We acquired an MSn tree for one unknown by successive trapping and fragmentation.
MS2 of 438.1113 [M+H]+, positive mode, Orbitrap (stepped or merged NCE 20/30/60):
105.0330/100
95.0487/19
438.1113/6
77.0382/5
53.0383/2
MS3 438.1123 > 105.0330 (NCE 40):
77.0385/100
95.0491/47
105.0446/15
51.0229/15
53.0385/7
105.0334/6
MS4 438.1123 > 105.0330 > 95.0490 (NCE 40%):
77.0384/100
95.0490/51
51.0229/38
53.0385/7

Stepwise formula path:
C22H20N3O5S+ -(C15H15N3O4S)-> C7H5O+
FORMULA: C22H19N3O5S
SMILES: COc1cc(NC2=NS(=O)(=O)c3ccccc32)c(OC)cc1NC(=O)c1ccccc1
